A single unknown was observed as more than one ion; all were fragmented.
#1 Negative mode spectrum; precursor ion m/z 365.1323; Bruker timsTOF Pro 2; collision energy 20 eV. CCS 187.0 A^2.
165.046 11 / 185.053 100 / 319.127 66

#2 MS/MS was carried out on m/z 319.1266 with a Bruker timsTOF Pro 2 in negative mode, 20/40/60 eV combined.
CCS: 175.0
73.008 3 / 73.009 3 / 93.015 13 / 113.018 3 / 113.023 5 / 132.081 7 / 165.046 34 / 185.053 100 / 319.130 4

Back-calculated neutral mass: 320.1341 from 365.1323 as [M+HCOO]-; 320.1339 from 319.1266 as [M-H]-.
1. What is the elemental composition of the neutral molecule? C17H18F2N2O2
2. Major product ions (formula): from the [M+HCOO]- precursor, 319.127 C17H17F2N2O2-, 185.053 C8H7F2N2O-, 165.046 C8H6FN2O-
3. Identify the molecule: 1-[(2,5-difluorophenyl)methyl]-3-[(2S)-1-hydroxy-3-phenylpropan-2-yl]urea
4. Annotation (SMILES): O=C(NCc1cc(F)ccc1F)NC(CO)Cc1ccccc1
